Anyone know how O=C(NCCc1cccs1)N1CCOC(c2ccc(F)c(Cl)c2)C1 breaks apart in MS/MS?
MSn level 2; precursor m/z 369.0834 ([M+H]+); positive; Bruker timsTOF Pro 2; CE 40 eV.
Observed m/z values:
strong (>30%): 216.060 198.049 111.027 172.033
medium (5-30%): 171.026 163.080 157.022 143.007 148.057 146.054 137.064 135.052 196.033 162.072 181.022 121.046
CCS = 184.5
